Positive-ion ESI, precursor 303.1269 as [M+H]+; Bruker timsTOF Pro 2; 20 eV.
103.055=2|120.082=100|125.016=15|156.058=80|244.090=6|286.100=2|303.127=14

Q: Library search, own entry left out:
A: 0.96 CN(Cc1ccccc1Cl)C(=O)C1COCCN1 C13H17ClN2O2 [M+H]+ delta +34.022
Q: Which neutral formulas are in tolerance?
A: C9H17F3N4O4 (-1.9 ppm), C17H19ClN2O (+3.4 ppm), C7H17ClF2N8O (+4.7 ppm), C8H23N4O4PS (+6.2 ppm), C9H20F2N4O3S (-9.2 ppm); 38 CHNOPSFCl formulas within 10 ppm
Q: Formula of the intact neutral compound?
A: C17H19ClN2O
Q: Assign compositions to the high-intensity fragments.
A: 244.090 C15H15ClN+, 156.058 C8H11ClN+, 125.016 C7H6Cl+, 120.082 C8H10N+
Q: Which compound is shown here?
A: (2S)-2-amino-N-[(3-chlorophenyl)methyl]-N-methyl-3-phenylpropanamide
Q: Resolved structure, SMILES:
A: CN(Cc1cccc(Cl)c1)C(=O)C(N)Cc1ccccc1
